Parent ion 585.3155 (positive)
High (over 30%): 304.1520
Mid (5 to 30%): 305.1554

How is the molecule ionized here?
[2M+Na]+
State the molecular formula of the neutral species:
C15H23NO4
Annotated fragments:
304.1520 C15H23NNaO4+
MS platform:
Bruker timsTOF Pro 2
Collision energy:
20/40/60 eV combined
CCS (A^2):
234.5
